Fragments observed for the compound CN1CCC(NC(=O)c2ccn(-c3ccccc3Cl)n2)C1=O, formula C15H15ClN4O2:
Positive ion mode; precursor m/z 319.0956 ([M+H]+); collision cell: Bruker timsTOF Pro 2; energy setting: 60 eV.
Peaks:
+++ (>30%): [142.0532 [C9H6N2+]]
++ (5-30%): [98.0606 [C5H8NO+] 111.0001 [C6H4Cl+] 114.0345 115.0421 141.0451 [C9H5N2+] 150.0110 204.0330 [C10H7ClN3+] 205.0167 [C10H6ClN2O+]]
+ (<5%): [75.0228 [C6H3+]]
Ion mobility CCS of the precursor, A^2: 174.3
